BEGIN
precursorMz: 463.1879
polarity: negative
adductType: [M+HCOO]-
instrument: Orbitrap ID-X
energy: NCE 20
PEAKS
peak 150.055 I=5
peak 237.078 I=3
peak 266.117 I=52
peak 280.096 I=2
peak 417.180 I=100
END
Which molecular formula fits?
C25H26N2O4
Candidate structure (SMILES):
CCOc1ccc(NC(=O)C(Cc2ccccc2)NC(=O)c2ccc(OC)cc2)cc1
